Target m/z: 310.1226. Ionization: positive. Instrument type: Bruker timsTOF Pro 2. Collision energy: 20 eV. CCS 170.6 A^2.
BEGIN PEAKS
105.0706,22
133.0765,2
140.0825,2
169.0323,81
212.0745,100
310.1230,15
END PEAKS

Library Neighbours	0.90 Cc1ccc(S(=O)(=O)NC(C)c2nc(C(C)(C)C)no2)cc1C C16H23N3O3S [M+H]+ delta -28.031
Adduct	[M+H]+
Formula	C14H19N3O3S
Precursor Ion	C14H20N3O3S+
Fragments	212.0745 C10H14NO2S+; 169.0323 C8H9O2S+; 105.0706 C8H9+
Smiles	CCc1noc(CN(C)S(=O)(=O)c2ccc(C)c(C)c2)n1
Name	N-[(3-ethyl-1,2,4-oxadiazol-5-yl)methyl]-N,3,4-trimethylbenzene-1-sulfonamide
